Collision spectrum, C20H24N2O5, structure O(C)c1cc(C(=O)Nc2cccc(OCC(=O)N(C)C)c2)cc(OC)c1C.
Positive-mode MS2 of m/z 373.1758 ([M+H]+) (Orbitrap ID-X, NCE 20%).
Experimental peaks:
# m/z (Th)|Int.|Annotation
46.0652|6|C2H8N+
58.0651|19|C3H8N+
86.0600|6|C4H8NO+
153.0911|16|C9H13O2+
179.0704|100|C10H11O3+
221.0925|24|C11H13N2O3+
270.1130|4|C16H16NO3+
300.1227|3|C17H18NO4+
328.1167|4|C18H18NO5+
355.1651|40|C20H23N2O4+
373.1758|89|C20H25N2O5+
